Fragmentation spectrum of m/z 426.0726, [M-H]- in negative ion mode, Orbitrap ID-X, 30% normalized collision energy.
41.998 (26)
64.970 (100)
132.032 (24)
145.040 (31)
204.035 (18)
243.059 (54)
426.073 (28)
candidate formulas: C18H14ClN7O4 (+0.7 ppm), C21H15F2N3O3S (-0.8 ppm), C12H17F3N7O3PS (-1.1 ppm), C11H24F2N3O6PS2 (-3.1 ppm); 127 CHNOPSFCl formulas within 5 ppm
formula: C21H15F2N3O3S
smiles: O=S(=O)(NCc1ccc(F)cc1)c1ccccc1-c1nc(-c2ccc(F)cc2)no1
name: 2-[3-(4-FLUOROPHENYL)-1,2,4-OXADIAZOL-5-YL]-N-[(4-FLUOROPHENYL)METHYL]BENZENE-1-SULFONAMIDE
